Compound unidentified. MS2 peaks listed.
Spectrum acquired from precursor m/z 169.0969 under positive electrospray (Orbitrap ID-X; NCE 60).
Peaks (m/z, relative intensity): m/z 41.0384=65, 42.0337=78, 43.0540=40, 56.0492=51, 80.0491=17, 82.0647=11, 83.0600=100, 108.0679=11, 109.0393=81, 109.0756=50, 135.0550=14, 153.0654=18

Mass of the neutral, [M+H]+ basis: 169.0969 - 1.0073 = 168.0896 Da
Note: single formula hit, C8H12N2O2, err -1.5 ppm, RDBE 4 (window 5 ppm).
Top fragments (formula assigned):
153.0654 C7H9N2O2+, loss of CH4
135.0550 C7H7N2O+, loss of CH6O
109.0756 C6H9N2+, loss of C2H4O2
109.0393 C5H5N2O+, loss of C3H8O
108.0679 C6H8N2+, loss of C2H5O2
83.0600 C4H7N2+, loss of C4H6O2
43.0540 C3H7+, loss of C5H6N2O2
41.0384 C3H5+, loss of C5H8N2O2
Observed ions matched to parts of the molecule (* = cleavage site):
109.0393 *C(=O)c1cnn(C)c1*
83.0600 *c1cnn(C)c1*
It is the C8H12N2O2 compound drawn as CC(C)c1c(C(=O)O)cnn1C.
